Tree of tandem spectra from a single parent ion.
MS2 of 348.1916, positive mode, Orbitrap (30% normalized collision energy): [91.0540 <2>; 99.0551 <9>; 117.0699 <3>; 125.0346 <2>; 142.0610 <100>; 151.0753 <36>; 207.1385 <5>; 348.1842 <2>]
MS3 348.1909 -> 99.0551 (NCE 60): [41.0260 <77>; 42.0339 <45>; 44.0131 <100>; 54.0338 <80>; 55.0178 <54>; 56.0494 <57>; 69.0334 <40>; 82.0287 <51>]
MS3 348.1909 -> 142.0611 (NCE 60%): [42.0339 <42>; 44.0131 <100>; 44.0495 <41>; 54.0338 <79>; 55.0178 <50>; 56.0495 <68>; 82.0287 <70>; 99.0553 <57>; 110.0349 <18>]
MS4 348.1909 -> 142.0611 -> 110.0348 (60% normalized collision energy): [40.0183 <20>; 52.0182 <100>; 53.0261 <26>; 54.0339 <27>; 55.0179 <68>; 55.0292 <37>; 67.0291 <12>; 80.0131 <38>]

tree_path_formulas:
C18H26N3O4+ -(C14H19NO3)-> C4H7N2O+
C18H26N3O4+ -(C13H18O2)-> C5H8N3O2+ -(CH4O)-> C4H4N3O+
1. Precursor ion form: [M+H]+
2. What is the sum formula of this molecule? C18H25N3O4
3. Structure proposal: CCCCOc1ccc(C(C)NC(=O)c2cc(=O)[nH]n2C)cc1OC
